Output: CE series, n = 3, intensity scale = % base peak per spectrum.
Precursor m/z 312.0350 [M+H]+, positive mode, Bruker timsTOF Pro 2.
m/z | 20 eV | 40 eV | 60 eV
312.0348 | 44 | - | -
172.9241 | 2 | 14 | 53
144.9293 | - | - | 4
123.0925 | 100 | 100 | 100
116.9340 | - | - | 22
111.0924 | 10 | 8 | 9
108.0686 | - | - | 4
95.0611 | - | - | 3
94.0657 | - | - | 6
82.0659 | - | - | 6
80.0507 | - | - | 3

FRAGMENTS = 172.9241 C5H2BrO2+, 123.0925 C7H11N2+, 116.9340 C3H2Br+, 111.0924 C6H11N2+
FORMULA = C12H14BrN3O2
SMILES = Cc1nn(C)c(C)c1CNC(=O)c1ccc(Br)o1
NAME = 5-bromo-N-[(1,3,5-trimethyl-1H-pyrazol-4-yl)methyl]furan-2-carboxamide
